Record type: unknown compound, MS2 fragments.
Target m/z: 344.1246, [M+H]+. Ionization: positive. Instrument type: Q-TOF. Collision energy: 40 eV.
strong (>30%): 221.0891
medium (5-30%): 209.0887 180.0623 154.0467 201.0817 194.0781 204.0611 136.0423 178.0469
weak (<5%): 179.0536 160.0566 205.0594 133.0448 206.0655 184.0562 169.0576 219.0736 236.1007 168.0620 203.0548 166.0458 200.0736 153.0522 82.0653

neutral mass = 343.1166
precursor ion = C15H20F2N3O2S+
fragments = 221.0891 C12H11F2N2+; 209.0887 C11H11F2N2+; 201.0817 C12H10FN2+
formula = C15H19F2N3O2S
rdbe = 7
groups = secondary amine, benzene ring, pyrazole, aryl fluoride
smiles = Cc1nn(-c2ccc(F)cc2F)c(C)c1CNCCS(C)(=O)=O
name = {[1-(2,4-difluorophenyl)-3,5-dimethyl-1H-pyrazol-4-yl]methyl}(2-methanesulfonylethyl)amine
